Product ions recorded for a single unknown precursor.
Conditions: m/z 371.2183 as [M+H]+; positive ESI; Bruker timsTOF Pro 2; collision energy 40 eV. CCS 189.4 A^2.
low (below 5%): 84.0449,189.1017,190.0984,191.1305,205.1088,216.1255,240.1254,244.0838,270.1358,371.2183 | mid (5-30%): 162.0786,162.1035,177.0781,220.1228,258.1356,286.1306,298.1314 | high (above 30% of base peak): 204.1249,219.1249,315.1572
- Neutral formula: C19H26N6O2
- Deduced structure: CC(C)c1cc(NC(=O)C2CC(=O)N(C(C)(C)C)C2)n(-c2ncccn2)n1
